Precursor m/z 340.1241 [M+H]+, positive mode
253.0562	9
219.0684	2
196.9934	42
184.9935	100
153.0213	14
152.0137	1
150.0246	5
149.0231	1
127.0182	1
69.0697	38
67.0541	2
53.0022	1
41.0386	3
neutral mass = 339.1172
formula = C16H22ClN3OS
rdbe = 7
smiles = CC(C)C(=O)NC(=S)Nc1cccc(Cl)c1N1CCCCC1
name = N-[3-chloro-2-(1-piperidinyl)phenyl]-N'-isobutyrylthiourea
instrument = Orbitrap ID-X
collision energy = NCE 60
